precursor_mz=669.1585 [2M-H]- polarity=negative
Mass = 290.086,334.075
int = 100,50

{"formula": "C16H17NO5S", "groups": "carboxylic acid, methoxy, aniline nitrogen, sulfonamide, benzene ring", "smiles": "COc1ccccc1N(C)S(=O)(=O)c1cccc(CC(=O)O)c1", "instrument": "Bruker timsTOF Pro 2", "collision_energy": "20 eV", "ccs": "244.1"}
